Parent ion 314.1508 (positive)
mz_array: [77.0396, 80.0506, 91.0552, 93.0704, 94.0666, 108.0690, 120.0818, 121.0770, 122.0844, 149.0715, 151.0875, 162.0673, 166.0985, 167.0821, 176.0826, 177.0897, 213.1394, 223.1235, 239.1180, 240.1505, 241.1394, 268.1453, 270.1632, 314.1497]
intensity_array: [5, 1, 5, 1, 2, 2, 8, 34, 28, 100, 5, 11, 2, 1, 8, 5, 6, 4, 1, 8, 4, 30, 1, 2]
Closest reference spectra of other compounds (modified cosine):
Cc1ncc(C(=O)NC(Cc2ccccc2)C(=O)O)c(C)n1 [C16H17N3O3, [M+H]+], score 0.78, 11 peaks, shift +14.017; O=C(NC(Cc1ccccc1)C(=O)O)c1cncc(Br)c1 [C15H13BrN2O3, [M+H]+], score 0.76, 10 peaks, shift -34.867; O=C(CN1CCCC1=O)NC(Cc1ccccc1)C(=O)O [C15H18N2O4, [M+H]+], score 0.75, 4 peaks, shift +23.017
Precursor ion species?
[M+H]+
Formula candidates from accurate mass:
C17H19N3O3 (+2.8 ppm), C11H21F2N3O5 (-4.5 ppm), C11H24ClN3O5 (+9.8 ppm); 34 CHNOPSFCl formulas within 10 ppm
Formula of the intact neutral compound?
C17H19N3O3
Formula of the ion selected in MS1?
C17H20N3O3+
Identify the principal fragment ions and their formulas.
268.1453 C16H18N3O+, 149.0715 C8H9N2O+, 121.0770 C7H9N2+
Which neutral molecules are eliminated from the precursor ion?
CH2O2 (formic acid (or H2O + CO)) to 268.1453
Give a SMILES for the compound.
c1c(C)nnc(CC)c1C(=O)NC(Cc1ccccc1)C(=O)O
Instrument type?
Bruker timsTOF Pro 2
Which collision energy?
40 eV
CCS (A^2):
174.4
